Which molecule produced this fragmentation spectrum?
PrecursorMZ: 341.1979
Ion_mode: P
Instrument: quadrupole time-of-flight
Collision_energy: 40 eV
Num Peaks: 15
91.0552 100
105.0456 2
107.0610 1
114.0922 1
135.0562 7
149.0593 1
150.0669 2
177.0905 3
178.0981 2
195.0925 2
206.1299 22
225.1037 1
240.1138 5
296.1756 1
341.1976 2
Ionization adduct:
[M+H]+
What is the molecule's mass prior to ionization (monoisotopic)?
340.1899
PRECURSOR_FORMULA:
C19H25N4O2+
For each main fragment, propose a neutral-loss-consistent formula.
240.1138 C14H14N3O+, 206.1299 C11H16N3O+, 135.0562 C7H7N2O+, 91.0552 C7H7+
Which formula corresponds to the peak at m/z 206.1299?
C11H16N3O+
If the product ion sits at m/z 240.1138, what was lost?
C5H11NO
Peaks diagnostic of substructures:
91.0552 = benzyl/tropylium
Which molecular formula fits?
C19H24N4O2
Unsaturation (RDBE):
10
Anyone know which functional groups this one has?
amide; aniline nitrogen; benzene ring; pyridine
Best-matching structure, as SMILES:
CCN(CC)C(=O)CNc1ccnc(C(=O)NCc2ccccc2)c1
